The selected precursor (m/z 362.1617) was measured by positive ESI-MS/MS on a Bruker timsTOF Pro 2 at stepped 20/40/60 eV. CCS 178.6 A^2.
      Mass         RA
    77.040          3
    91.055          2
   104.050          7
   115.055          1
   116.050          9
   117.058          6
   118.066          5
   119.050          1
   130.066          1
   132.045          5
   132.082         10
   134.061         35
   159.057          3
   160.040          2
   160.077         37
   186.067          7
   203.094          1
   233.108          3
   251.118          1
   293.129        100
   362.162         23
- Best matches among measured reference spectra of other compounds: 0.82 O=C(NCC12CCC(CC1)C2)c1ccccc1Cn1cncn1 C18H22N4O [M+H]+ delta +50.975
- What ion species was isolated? [M+H]+
- exact_mass_neutral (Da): 361.1539
- Possible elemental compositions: C20H19N5O2 (+1.5 ppm), C12H29ClN3O5P (+3.0 ppm), C17H23N5O2S (-7.8 ppm); 66 CHNOPSFCl formulas within 10 ppm
- Provide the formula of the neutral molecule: C20H19N5O2
- What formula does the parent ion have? C20H20N5O2+
- Class-specific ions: 77.040 = phenyl
- Structure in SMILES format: O=C(NC1CC(=O)N(c2ccccc2)C1)c1ccccc1Cn1cncn1
- What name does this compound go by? N-(5-oxo-1-phenylpyrrolidin-3-yl)-2-[(1H-1,2,4-triazol-1-yl)methyl]benzamide
